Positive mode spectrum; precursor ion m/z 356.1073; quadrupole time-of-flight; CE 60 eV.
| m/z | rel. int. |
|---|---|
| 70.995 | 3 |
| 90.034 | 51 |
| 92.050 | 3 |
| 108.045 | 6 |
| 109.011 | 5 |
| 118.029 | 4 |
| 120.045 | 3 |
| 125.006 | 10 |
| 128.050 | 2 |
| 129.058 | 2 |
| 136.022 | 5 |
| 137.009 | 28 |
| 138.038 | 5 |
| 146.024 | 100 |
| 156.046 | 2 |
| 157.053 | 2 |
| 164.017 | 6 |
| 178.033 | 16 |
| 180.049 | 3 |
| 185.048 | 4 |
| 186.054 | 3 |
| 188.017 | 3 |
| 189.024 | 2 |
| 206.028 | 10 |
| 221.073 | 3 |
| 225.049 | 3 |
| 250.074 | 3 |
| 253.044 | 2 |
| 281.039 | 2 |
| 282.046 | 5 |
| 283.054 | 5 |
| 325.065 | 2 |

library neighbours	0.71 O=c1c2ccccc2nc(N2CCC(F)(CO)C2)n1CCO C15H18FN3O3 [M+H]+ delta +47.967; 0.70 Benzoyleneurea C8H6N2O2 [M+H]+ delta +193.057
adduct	[M+H]+
formula	C18H17N3O3S
fragments	283.054 C15H11N2O2S+; 282.046 C15H10N2O2S+; 206.028 C10H8NO2S+; 178.033 C9H8NOS+; 164.017 C8H6NOS+; 146.024 C8H4NO2+; 136.022 C7H6NS+; 90.034 C6H4N+
rdbe	12
smiles	CNC(=O)c1ccccc1NC(=O)c1sc(-c2ccc(C)o2)nc1C
